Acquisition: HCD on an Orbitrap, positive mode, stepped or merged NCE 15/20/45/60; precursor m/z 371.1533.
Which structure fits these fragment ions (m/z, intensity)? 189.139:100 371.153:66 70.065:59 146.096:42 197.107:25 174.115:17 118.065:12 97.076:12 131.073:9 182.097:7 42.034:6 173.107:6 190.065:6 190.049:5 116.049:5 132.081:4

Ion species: [M+H]+. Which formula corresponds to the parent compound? C19H22N4O2S. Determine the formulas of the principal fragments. 189.139 C12H17N2+; 146.096 C10H12N+; 70.065 C4H8N+. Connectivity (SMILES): Cc1ccccc1N1CCN(CC2=NS(=O)(=O)c3ccccc3N2)CC1.
